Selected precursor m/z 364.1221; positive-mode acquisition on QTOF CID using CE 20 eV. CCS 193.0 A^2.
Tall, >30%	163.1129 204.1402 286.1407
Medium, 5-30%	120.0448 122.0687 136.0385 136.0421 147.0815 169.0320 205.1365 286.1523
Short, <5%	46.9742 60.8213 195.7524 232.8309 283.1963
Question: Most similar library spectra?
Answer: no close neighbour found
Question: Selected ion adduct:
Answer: [M+H]+
Question: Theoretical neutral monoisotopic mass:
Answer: 363.1140
Question: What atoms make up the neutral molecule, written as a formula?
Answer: C18H21NO5S
Question: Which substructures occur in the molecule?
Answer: carboxylic acid, aniline nitrogen, sulfonamide, benzene ring
Question: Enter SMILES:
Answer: CCCOc1cc(C)c(C)cc1S(=O)(=O)Nc1cccc(C(=O)O)c1
